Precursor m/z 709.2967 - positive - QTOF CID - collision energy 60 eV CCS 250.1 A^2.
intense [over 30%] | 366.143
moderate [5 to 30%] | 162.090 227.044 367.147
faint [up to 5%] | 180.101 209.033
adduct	[2M+Na]+
formula	C18H21N3O4
fragments	366.143 C18H21N3NaO4+, 162.090 C8H13NNaO+
groups	carboxylic acid, amide, benzene ring, piperidine
smiles	O=C(O)CCC1CCCCN1C(=O)Cn1ncc2ccccc2c1=O
